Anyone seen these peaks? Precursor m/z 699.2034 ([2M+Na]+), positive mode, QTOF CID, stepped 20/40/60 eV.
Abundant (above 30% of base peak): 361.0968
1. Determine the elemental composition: C19H15FN2O3
